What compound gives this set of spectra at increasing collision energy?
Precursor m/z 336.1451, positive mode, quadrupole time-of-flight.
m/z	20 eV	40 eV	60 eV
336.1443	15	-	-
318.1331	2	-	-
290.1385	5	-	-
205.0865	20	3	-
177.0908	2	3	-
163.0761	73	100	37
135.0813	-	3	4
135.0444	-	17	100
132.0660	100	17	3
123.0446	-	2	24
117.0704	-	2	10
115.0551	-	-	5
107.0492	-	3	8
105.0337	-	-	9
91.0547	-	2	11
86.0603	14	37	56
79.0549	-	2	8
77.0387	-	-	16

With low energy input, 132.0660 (C5H10NO3+) is the prominent product ion; with high energy input, 135.0444 (C8H7O2+) is.
Adduct: [M+H]+
Fragments: 205.0865 C12H13O3+; 163.0761 C10H11O2+; 135.0444 C8H7O2+; 132.0660 C5H10NO3+; 123.0446 C7H7O2+; 117.0704 C9H9+; 91.0547 C7H7+; 86.0603 C4H8NO+
Formula: C17H21NO6
Smiles: O=C(O)C1COCCN1C(=O)CCc1ccc2c(c1)OCCCO2
Name: 4-[3-(3,4-dihydro-2H-1,5-benzodioxepin-7-yl)propanoyl]morpholine-3-carboxylic acid
